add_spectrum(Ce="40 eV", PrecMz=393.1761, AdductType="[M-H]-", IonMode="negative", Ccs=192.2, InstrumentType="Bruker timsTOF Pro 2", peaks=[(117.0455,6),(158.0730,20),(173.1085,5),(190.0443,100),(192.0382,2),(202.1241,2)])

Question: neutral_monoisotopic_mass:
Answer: 394.1827
Question: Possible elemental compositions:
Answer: C22H26N4OS (+1.6 ppm), C21H31ClN2OS (-3.0 ppm), C14H25ClF2N8O (+6.6 ppm); 92 CHNOPSFCl formulas within 10 ppm
Question: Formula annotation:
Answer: C22H26N4OS
Question: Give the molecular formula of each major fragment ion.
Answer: 190.0443 C9H8N3S-; 158.0730 C9H8N3-
Question: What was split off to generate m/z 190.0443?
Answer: C13H17NO
Question: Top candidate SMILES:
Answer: CCC(C)c1ccccc1NC(=O)C(C)Sc1nnc(C)n1-c1ccccc1
